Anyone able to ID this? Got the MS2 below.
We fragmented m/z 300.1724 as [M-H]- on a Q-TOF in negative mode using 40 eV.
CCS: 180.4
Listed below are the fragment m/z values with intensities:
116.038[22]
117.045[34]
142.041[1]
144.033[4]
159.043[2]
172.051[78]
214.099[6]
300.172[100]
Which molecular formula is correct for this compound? C17H23N3O2
Molecular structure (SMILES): CC(C)(CNC(=O)c1cnc2cc[nH]c2c1)C1CCOCC1
